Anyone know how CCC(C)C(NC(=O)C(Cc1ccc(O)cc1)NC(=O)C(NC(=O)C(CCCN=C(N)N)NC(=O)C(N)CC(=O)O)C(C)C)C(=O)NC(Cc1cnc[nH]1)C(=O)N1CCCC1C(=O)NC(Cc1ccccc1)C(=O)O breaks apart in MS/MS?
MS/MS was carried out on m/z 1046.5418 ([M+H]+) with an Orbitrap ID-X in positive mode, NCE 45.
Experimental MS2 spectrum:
70.065 384
83.060 117
110.071 935
136.076 230
255.108 999
263.139 157
272.135 164
354.177 121
